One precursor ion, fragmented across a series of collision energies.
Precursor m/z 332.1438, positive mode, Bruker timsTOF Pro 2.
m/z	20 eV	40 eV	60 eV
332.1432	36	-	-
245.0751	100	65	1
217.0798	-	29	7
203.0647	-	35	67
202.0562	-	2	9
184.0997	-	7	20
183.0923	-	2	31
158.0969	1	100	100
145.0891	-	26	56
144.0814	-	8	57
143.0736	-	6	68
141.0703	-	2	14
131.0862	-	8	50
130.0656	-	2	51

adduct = [M+H]+
fragments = 245.0751 C13H13N2OS+, 217.0798 C12H13N2S+, 203.0647 C11H11N2S+
formula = C17H21N3O2S
smiles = Cc1cc(C)cc(-n2ccnc2SCC(=O)N2CCOCC2)c1
name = 2-{[1-(3,5-dimethylphenyl)-1H-imidazol-2-yl]sulfanyl}-1-(morpholin-4-yl)ethan-1-one
